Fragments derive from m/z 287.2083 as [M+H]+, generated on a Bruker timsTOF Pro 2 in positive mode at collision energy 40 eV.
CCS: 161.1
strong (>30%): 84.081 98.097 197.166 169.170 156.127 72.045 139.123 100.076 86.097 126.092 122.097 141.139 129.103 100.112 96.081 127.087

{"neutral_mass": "286.2005", "formula": "C13H26N4O3", "fragments": "197.166 C11H21N2O+; 98.097 C6H12N+; 84.081 C5H10N+", "groups": "amide, alcohol, tertiary amine", "smiles": "C1C(O)CN(C(CC)C(N)=O)CCN1C(CC)C(N)=O"}
